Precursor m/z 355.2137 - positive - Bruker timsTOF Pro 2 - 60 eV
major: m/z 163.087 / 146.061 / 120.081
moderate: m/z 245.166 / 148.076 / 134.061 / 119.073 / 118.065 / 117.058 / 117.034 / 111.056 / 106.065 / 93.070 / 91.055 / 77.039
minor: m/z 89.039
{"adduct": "[M+H]+", "formula": "C20H26N4O2", "smiles": "C1CCCCC1NC(=O)c1ccc(NCc2nnc(C3CC3)o2)c(C)c1", "name": "N-cyclohexyl-4-{[(5-cyclopropyl-1,3,4-oxadiazol-2-yl)methyl]amino}-3-methylbenzamide"}
